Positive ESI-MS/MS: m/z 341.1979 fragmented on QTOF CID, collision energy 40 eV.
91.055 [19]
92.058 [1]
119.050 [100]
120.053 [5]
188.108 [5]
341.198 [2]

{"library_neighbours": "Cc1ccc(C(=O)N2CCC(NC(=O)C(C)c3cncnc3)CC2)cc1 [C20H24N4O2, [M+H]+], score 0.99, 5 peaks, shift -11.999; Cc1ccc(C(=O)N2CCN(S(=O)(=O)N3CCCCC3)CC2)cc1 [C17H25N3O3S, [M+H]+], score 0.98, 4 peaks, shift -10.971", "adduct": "[M+H]+", "formula": "C19H24N4O2", "smiles": "CCOc1cc(N2CCN(C(=O)c3ccc(C)cc3)CC2)nc(C)n1"}
